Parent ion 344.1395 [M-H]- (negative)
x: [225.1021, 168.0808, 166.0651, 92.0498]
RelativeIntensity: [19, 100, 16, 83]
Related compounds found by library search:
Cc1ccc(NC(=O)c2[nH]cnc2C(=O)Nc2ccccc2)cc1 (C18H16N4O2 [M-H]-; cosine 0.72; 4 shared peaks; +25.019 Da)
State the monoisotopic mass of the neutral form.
345.1477
What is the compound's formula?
C21H19N3O2
Write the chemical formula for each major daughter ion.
225.1021 C14H13N2O-; 168.0808 C12H10N-; 92.0498 C6H6N-
Tentative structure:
CN(C(=O)c1cccc(NC(=O)Nc2ccccc2)c1)c1ccccc1
Instrument:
Orbitrap ID-X
CE:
NCE 60%
